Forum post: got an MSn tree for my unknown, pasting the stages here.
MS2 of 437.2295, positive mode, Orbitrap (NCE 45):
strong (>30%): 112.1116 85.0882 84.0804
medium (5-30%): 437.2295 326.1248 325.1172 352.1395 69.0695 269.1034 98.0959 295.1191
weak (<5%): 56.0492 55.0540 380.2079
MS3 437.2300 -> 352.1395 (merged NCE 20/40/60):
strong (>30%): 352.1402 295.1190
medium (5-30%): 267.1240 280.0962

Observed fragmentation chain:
C23H29N6O3+ -(C5H11N)-> C18H18N5O3+
What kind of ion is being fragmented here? [M+H]+
Candidate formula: C23H28N6O3
Elucidated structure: Cc1cn2c3c(=O)n(C)c(=O)n(C)c3nc2n1-c1ccc(OCCN2CCCCC2)cc1
